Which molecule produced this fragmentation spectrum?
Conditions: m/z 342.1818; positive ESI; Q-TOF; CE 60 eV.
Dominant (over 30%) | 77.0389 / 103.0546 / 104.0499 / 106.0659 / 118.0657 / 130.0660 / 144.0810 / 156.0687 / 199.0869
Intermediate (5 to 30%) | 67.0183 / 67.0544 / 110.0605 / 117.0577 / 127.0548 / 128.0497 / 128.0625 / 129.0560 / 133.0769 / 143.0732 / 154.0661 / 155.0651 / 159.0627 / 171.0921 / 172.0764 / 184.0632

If [M+H]+ is correct, the neutral compound is 342.1818 - 1.0073 = 341.1745 Da.
Taking C19H23N3O3 from the 40 candidates at 10 ppm (+1.7 ppm error, RDBE 10).
Key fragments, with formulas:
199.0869 C12H11N2O+, loss of C7H13NO2
184.0632 C11H8N2O+, loss of C8H16NO2
171.0921 C11H11N2+, loss of C8H13NO3
156.0687 C10H8N2+, loss of C9H16NO3
154.0661 C11H8N+, loss of C8H16N2O3
110.0605 C6H8NO+, loss of C13H16N2O2
77.0389 C6H5+, loss of C13H19N3O3; phenyl
67.0544 C5H7+, loss of C14H17N3O3
67.0183 C4H3O+, loss of C15H21N3O2
The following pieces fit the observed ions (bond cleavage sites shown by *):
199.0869 *C(=O)c1c(C)nn(-c2ccccc2)c1C
171.0921 *c1c(C)nn(-c2ccccc2)c1C
77.0389 *c1ccccc1
Answer: C19H23N3O3, COC(=O)C1CCN(C(=O)c2c(C)nn(-c3ccccc3)c2C)CC1
